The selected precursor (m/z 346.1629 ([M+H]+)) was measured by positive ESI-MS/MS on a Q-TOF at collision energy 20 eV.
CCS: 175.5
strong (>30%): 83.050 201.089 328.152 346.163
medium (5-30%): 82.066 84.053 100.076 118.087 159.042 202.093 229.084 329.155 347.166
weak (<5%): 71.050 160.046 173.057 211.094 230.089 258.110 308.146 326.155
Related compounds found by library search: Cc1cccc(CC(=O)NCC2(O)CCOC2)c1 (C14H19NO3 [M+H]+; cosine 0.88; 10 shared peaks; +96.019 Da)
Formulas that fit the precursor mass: C17H22F3NO3 (+1.3 ppm), C20H24FNOS (-1.9 ppm), C10H25F2N7S2 (-7.2 ppm), C17H28ClNO2S (+7.8 ppm); 52 CHNOPSFCl formulas within 10 ppm
Neutral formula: C17H22F3NO3
Deduced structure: C1(O)(CNC(=O)C(CC)Cc2ccc(C(F)(F)F)cc2)CCOC1
What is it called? N-[(3-hydroxyoxolan-3-yl)methyl]-2-{[4-(trifluoromethyl)phenyl]methyl}butanamide
